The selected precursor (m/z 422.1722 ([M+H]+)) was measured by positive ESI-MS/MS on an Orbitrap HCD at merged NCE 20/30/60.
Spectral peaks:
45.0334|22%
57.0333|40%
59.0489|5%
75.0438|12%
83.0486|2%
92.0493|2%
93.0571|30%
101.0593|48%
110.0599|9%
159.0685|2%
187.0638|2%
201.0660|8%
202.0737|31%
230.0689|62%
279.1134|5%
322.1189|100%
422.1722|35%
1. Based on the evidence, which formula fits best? C23H23N3O5
2. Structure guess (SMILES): O=c1nc(OCC2COCCO2)cc2n1CCc1cc(OCc3ccccn3)ccc1-2
3. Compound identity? GPR84 antagonist 8
